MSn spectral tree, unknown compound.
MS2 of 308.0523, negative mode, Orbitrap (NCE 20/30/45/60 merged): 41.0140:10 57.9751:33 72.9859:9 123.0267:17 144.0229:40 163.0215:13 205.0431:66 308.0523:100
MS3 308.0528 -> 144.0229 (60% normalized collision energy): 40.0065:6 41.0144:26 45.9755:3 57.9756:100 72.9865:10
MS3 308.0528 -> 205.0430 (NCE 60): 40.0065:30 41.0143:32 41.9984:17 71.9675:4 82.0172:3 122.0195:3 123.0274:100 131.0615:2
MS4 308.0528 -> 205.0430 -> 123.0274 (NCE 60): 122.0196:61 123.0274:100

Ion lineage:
C13H14N3O2S2- -(C9H8OS)-> C4H6N3OS-
ADDUCT: [M-H]-
FORMULA: C13H15N3O2S2
SMILES: COCc1nnc(NC(=O)CSc2ccc(C)cc2)s1
